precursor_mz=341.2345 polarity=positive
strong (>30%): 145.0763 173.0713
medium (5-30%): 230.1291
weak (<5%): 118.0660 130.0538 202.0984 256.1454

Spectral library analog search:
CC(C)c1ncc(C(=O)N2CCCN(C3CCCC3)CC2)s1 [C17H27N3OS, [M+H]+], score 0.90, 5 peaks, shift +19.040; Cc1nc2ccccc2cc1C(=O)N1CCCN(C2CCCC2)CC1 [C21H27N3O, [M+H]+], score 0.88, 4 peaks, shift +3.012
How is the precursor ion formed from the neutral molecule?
[M+H]+
Identify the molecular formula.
C20H28N4O
What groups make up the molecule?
amide; tertiary amine; aniline nitrogen; nitrile; benzene ring
Which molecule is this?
3-[4-(cyclobutylmethyl)-1,4-diazepane-1-carbonyl]-5-(dimethylamino)benzonitrile
Structure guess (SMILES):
CN(C)c1cc(C#N)cc(C(=O)N2CCCN(CC3CCC3)CC2)c1
Instrument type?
Bruker timsTOF Pro 2
CE:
40 eV
CCS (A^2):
190.2
